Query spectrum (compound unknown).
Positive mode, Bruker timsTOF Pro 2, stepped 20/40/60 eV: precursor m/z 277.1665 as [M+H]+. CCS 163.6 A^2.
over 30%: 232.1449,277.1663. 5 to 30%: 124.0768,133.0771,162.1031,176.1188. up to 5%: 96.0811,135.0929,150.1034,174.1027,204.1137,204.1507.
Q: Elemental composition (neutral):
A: C14H20N4O2
Q: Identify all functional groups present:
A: amide; alcohol; aniline nitrogen; piperidine; pyrimidine
Q: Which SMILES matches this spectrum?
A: Cc1cc(N2CCCC(O)(C(N)=O)C2)nc(C2CC2)n1
